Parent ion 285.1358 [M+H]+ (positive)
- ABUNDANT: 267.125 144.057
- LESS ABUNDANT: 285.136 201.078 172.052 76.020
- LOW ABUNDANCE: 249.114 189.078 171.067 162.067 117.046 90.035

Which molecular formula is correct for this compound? C15H16N4O2
Precursor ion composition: C15H17N4O2+
What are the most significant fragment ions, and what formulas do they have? 267.125 C15H15N4O+; 249.114 C15H13N4+; 201.078 C10H9N4O+; 189.078 C9H9N4O+; 172.052 C9H6N3O+; 144.057 C8H6N3+; 117.046 C7H5N2+; 76.020 C5H2N+
Putative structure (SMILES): O=C(c1cc(-n2cccn2)ccn1)N1CC(O)C2(CC2)C1
Instrument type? Bruker timsTOF Pro 2
CE: stepped 20/40/60 eV
